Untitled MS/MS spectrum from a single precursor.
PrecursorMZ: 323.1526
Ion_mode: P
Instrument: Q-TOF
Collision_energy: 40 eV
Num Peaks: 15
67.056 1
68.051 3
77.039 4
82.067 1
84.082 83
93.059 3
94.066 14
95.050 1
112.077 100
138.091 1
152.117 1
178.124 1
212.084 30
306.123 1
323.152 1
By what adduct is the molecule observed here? [M+H]+. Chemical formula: C17H23ClN2O2. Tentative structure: O=C(C1CCNCC1)N1CCC(Oc2ccccc2Cl)CC1. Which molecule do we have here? 4-(2-chlorophenoxy)-1-(piperidine-4-carbonyl)piperidine.
